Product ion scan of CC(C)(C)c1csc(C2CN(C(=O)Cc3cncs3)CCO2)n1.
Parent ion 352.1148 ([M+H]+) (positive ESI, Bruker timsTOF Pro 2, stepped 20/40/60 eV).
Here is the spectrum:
strong (>30%): 98.006 [C4H4NS+] 126.001 [C5H4NOS+] 156.085 [C8H14NS+] 227.122 [C11H19N2OS+] 352.116 [C16H22N3O2S2+]
medium (5-30%): 125.018 [C5H5N2S+] 141.061 [C7H11NS+] 169.046 182.064 [C9H12NOS+] 184.080 [C9H14NOS+] 195.096 [C10H15N2S+] 211.054 [C9H11N2O2S+]
